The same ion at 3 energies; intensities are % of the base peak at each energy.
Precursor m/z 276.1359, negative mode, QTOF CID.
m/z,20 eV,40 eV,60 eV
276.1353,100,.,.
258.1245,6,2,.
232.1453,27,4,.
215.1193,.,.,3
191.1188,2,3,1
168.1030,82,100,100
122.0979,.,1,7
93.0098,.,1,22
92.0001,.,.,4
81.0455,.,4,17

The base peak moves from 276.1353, C14H18N3O3-, at the lowest energy to 168.1030, C9H14NO2-, at the highest.
ADDUCT	[M-H]-
FRAGMENTS	232.1453 C13H18N3O-; 168.1030 C9H14NO2-; 93.0098 C4HN2O-; 81.0455 C4H5N2-
FORMULA	C14H19N3O3
SMILES	Cc1[nH]ncc1C(=O)N1C(C(=O)O)CC2CCCCC21
